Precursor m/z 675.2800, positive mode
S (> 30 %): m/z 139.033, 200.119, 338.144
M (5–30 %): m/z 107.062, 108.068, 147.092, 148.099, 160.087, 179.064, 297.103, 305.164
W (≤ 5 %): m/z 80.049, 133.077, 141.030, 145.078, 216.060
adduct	[2M+H]+
formula	C18H19N5S
smiles	C=CCn1c(SCc2ccnc(N)c2)nnc1-c1ccccc1C
name	4-({[5-(2-methylphenyl)-4-(prop-2-en-1-yl)-4H-1,2,4-triazol-3-yl]sulfanyl}methyl)pyridin-2-amine
instrument	Bruker timsTOF Pro 2
collision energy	60 eV
ccs	257.4
